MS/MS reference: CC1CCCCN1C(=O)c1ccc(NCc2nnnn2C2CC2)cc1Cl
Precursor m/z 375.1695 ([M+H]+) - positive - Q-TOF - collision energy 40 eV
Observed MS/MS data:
High: 140.0264; 193.0166; 265.1105 | Mid: 98.0970; 139.0187; 166.0057; 183.0323; 292.1213 | Low: 100.1125; 126.0920; 132.0452; 168.0210; 201.1386; 229.1340; 237.0921
Collision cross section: 194.6
